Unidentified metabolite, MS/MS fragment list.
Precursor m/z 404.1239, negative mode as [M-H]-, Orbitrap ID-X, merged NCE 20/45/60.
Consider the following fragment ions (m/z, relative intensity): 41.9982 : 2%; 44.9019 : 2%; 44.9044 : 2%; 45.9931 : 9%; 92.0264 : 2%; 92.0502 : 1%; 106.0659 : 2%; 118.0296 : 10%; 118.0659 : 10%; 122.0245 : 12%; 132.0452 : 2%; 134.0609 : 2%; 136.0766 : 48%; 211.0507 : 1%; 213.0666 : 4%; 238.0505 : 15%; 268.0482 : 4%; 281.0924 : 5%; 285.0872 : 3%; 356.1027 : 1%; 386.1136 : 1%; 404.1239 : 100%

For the [M-H]- case the neutral comes to 404.1239 + 1.0073 = 405.1312 Da.
Mass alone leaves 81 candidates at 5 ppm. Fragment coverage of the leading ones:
C16H20N7O4P -0.6 ppm, 97%
C17H20ClN7O3 -1.1 ppm, 97%
C10H19F4N9O2S -1.7 ppm, 97%
C22H19N3O5 -3.2 ppm, 97%
Candidate C22H19N3O5 preferred (-3.2 ppm, RDBE 15); candidates such as C16H20N7O4P achieve the same coverage only with more heteroatom kinds.
Consistent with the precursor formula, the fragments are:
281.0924 C16H13N2O3-, loss of C6H5NO2
268.0482 C14H8N2O4-, loss of C8H10NO
238.0505 C14H8NO3-, loss of C8H10N2O2
213.0666 C12H9N2O2-, loss of C10H9NO3
136.0766 C8H10NO-, loss of C14H8N2O4
122.0245 C6H4NO2-, loss of C16H14N2O3
118.0659 C8H8N-, loss of C14H10N2O5
118.0296 C7H4NO-, loss of C15H14N2O4
45.9931 NO2-, loss of C22H18N2O3
Structural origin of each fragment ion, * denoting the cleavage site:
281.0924 *C(=O)Nc1ccccc1C(=O)Nc1ccc(CCO)cc1
268.0482 *C(=O)c1ccccc1NC(=O)c1ccc([N+](=O)[O-])cc1
136.0766 *Nc1ccc(CCO)cc1
122.0245 *c1ccc([N+](=O)[O-])cc1
We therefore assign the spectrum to O=C(Nc1ccccc1C(=O)Nc1ccc(CCO)cc1)c1ccc([N+](=O)[O-])cc1, a compound of formula C22H19N3O5.
